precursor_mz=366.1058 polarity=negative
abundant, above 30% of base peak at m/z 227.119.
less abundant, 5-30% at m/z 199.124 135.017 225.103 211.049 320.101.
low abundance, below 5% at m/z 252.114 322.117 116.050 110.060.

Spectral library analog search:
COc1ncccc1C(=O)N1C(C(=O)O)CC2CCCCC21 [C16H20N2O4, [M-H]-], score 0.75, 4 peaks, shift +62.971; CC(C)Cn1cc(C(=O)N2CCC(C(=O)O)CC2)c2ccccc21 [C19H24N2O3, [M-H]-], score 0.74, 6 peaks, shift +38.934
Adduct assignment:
[M-H]-
Which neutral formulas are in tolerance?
C17H16F3N3O3 (-3.5 ppm), C14H17F4N3O4 (-6.7 ppm), C8H21ClF2N7O3P (+8.4 ppm); 105 CHNOPSFCl formulas within 10 ppm
MolecularFormula:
C17H16F3N3O3
Annotated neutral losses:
CH2O2 (formic acid (or H2O + CO)) to 320.101
Annotation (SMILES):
O=C(O)C1CCCCN1C(=O)c1cccc(-n2ccc(C(F)(F)F)n2)c1
MS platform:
Bruker timsTOF Pro 2
Collision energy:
40 eV
CCS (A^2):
182.7
